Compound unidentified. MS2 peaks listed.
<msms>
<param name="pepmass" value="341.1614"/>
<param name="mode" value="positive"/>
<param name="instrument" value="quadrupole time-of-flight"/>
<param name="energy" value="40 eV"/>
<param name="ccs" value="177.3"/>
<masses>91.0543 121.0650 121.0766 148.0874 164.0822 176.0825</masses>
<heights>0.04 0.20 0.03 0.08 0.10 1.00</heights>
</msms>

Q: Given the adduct [M+H]+, what is the neutral mass? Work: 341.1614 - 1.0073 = 340.1541 Da.
The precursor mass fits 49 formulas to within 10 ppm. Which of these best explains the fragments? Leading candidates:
C11H20N10OS -0.3 ppm, 100%
C15H21FN4O4 -1.6 ppm, 100%
C18H20N4O3 +1.7 ppm, 100%
C16H25N2O4P -3.1 ppm, 100%
C16H17FN8 -5.6 ppm, 100%
Fragment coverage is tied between C18H20N4O3 and C16H17FN8; the assignment is C18H20N4O3 (+1.7 ppm, RDBE 11).
Going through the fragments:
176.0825 C9H10N3O+, loss of C9H11NO2
164.0822 C8H10N3O+, loss of C10H11NO2
148.0874 C8H10N3+, loss of C10H11NO3
121.0650 C8H9O+, loss of C10H12N4O2
91.0543 C7H7+, loss of C11H14N4O3; benzyl/tropylium
Cleavage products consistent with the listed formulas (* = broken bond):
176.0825 *Cc1c(C)nc2cc(=O)[nH]n2c1C
164.0822 *c1c(C)nc2cc(=O)[nH]n2c1C
121.0650 *Cc1ccccc1OC
91.0543 *Cc1ccccc1*
The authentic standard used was N-({5,7-dimethyl-2-oxo-1H,2H-pyrazolo[1,5-a]pyrimidin-6-yl}methyl)-2-(2-methoxyphenyl)acetamide, C18H20N4O3, SMILES O=c1cc2nc(C)c(CNC(=O)Cc3ccccc3OC)c(C)n2[nH]1.
